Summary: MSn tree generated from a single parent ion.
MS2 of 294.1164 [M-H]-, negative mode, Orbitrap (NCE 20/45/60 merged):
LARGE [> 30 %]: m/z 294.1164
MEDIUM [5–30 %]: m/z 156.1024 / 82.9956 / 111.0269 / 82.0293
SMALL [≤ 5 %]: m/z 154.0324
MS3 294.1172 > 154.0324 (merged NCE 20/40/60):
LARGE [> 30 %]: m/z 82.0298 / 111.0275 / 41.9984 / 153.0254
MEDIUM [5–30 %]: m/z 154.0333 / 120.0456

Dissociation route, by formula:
C15H20NO3S- -(C8H12O2)-> C7H8NOS-
Molecular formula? C15H21NO3S. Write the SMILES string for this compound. O=C(O)CCC1CCN(C(=O)CCc2cccs2)CC1.
